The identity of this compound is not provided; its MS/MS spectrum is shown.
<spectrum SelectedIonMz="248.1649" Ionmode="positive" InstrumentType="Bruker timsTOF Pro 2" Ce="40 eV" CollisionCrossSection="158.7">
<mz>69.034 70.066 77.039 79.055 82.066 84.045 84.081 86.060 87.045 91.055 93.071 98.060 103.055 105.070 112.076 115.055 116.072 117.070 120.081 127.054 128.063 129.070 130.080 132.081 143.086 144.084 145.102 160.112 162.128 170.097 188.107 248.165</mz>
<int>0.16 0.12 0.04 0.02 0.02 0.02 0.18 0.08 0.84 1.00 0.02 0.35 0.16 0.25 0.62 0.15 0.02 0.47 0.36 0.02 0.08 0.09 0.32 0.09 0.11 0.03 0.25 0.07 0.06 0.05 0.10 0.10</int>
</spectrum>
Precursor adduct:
[M+H]+
Exact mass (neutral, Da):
247.1572
What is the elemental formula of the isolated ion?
C15H22NO2+
Exercise: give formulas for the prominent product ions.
112.076 C6H10NO+; 91.055 C7H7+; 87.045 C4H7O2+
m/z 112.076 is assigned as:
C6H10NO+
Molecular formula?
C15H21NO2
Notes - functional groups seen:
carboxylic acid, tertiary amine, benzene ring, pyrrolidine
Resolved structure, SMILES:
CC1CC(c2ccccc2)CN1CCCC(=O)O
What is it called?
4-(2-methyl-4-phenylpyrrolidin-1-yl)butanoic acid
